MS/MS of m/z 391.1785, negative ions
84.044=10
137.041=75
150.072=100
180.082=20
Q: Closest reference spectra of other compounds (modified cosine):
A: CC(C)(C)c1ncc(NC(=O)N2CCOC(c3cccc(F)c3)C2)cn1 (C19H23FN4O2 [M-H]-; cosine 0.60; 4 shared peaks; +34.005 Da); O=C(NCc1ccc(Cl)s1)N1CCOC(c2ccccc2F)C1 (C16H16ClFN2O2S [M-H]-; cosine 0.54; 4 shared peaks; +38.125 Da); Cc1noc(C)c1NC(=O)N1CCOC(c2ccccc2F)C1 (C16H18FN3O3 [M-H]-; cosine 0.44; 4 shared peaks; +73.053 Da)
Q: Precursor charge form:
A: [M+HCOO]-
Q: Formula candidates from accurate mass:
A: C14H28F2O7 (0.0 ppm), C18H23FN4O2 (-0.6 ppm), C14H19FN10 (+7.2 ppm); 43 CHNOPSFCl formulas within 10 ppm
Q: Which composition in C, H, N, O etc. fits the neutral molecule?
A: C18H23FN4O2
Q: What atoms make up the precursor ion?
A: C19H24FN4O4-
Q: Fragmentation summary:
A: 150.072 C9H9FN-, 137.041 C8H6FO-, 84.044 C4H6NO-
Q: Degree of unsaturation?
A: 9
Q: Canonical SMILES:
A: Cc1nn(C)cc1C(C)NC(=O)N1CCOC(c2cccc(F)c2)C1
Q: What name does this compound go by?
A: N-[1-(1,3-dimethyl-1H-pyrazol-4-yl)ethyl]-2-(3-fluorophenyl)morpholine-4-carboxamide
Q: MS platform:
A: Bruker timsTOF Pro 2
Q: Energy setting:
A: 40 eV
Q: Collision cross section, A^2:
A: 195.4
